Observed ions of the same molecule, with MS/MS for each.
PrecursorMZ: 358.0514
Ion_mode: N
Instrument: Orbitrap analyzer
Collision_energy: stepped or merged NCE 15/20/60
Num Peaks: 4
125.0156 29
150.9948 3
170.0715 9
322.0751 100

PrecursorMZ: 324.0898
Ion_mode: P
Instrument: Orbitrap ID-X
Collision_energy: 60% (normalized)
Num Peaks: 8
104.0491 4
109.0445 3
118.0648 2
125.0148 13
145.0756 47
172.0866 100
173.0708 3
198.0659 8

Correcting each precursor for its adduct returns 323.0820 from 358.0514 as [M+Cl]-, 323.0825 from 324.0898 as [M+H]+.
What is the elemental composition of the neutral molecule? C18H14ClN3O. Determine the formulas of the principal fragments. from the [M+H]+ precursor, 198.0659 C11H8N3O+; 172.0866 C10H10N3+; 125.0148 C7H6Cl+; 104.0491 C7H6N+. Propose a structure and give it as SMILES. O=C(Cc1ccc(Cl)cc1)Nc1cnc(-c2ccccc2)nc1.
